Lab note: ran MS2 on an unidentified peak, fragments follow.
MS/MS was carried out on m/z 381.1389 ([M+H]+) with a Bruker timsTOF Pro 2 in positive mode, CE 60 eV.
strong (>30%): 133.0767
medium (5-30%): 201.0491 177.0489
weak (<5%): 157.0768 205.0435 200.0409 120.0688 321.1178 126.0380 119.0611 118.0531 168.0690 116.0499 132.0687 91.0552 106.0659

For [M+H]+ the neutral molecule weighs 381.1389 - 1.0073 = 380.1316.
formula_candidates=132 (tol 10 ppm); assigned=C20H20N4O2S; error=+2.4 ppm; rdbe=13
Fragment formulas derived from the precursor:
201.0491 C11H9N2S+, loss of C9H12N2O2
177.0489 C9H9N2S+, loss of C11H12N2O2
157.0768 C10H9N2+, loss of C10H12N2O2S
133.0767 C8H9N2+, loss of C12H12N2O2S
Give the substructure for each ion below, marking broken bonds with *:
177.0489 *c1csc(-c2ccc(C)n2C)n1
133.0767 *Nc1cccc2c1N(*)CC2
This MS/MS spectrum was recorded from CC(=O)N1CCc2cccc(NC(=O)c3csc(-c4ccc(C)n4C)n3)c21, which has the formula C20H20N4O2S.
